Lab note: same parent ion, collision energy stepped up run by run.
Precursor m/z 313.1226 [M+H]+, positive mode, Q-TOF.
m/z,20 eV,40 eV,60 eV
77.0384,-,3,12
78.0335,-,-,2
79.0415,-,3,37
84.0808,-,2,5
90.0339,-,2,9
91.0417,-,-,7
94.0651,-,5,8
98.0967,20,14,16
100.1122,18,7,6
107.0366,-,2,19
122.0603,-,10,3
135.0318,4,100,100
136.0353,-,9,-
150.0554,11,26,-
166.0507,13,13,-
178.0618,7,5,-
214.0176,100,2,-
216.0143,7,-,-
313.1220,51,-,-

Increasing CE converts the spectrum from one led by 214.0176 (C8H8NO4S+) to one led by 135.0318 (C7H5NO2+).
Fragments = 214.0176 C8H8NO4S+, 150.0554 C8H8NO2+, 135.0318 C7H5NO2+, 122.0603 C7H8NO+, 107.0366 C6H5NO+, 100.1122 C6H14N+, 98.0967 C6H12N+, 77.0384 C6H5+
Formula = C14H20N2O4S
Smiles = COC(=O)Nc1ccc(S(=O)(=O)N2CCC(C)CC2)cc1
